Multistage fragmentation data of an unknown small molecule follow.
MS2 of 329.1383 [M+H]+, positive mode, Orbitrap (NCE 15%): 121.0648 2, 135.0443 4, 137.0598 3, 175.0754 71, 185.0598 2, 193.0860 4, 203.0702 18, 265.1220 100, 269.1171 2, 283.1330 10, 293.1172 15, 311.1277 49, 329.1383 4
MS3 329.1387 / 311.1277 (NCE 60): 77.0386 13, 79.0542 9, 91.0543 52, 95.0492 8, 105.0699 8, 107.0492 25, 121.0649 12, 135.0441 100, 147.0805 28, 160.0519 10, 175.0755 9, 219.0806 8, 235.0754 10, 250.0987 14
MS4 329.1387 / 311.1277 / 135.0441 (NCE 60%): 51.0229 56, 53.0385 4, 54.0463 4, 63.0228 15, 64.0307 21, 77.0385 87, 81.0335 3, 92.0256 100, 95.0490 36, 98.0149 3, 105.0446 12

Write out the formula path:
C19H21O5+, minus H2O gives C19H19O4+, minus C11H12O2 gives C8H7O2+
FORMULA	C19H20O5
SMILES	COc1ccccc1C(=O)C(CCC(=O)O)c1ccccc1OC
